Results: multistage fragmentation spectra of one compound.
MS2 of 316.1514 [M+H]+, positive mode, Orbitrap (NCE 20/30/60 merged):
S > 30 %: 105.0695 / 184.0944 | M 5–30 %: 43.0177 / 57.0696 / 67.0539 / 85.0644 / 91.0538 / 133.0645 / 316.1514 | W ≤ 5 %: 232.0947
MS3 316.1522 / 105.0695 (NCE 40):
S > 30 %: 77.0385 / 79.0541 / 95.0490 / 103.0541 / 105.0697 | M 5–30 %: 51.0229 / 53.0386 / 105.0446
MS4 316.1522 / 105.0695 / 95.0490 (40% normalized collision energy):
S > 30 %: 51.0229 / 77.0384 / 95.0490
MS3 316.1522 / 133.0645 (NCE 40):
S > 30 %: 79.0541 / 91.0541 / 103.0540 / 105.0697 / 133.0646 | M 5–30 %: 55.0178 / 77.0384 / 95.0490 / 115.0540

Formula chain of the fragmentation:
C16H21F3NO2+, minus C8H12F3NO2 gives C8H9+
C16H21F3NO2+, minus C7H12F3NO gives C9H9O+
FORMULA: C16H20F3NO2
SMILES: O=C(CCc1ccccc1)N(CC(F)(F)F)C1CCOCC1
